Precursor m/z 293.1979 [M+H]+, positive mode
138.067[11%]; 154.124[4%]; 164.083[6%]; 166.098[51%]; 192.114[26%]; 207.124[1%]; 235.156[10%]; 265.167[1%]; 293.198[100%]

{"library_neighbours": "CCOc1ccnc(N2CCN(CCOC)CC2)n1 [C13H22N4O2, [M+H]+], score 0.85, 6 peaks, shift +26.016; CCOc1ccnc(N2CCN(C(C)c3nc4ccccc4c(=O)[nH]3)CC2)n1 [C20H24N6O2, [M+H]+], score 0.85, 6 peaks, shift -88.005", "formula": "C15H24N4O2", "fragments": "192.114 C10H14N3O+, 166.098 C8H12N3O+, 138.067 C6H8N3O+", "groups": "tertiary amine, piperazine", "smiles": "CCOc1ccc(N2CCN(CCOC3CC3)CC2)nn1", "instrument": "Bruker timsTOF Pro 2", "collision_energy": "20 eV", "ccs": "172.9"}
